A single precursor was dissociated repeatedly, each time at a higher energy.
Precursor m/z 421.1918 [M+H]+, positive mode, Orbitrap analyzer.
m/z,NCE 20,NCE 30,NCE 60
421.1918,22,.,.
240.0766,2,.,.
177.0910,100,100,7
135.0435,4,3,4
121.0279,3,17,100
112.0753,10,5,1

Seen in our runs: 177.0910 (C11H13O2+) tops the low-energy scan, 121.0279 (C7H5O2+) tops the high-energy scan.
Question: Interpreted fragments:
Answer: 177.0910 C11H13O2+; 121.0279 C7H5O2+
Question: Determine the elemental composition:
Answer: C20H28N4O4S
Question: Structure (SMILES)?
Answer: CCCCOc1ccc(C(=O)N2CCCN(S(=O)(=O)c3cn(C)cn3)CC2)cc1
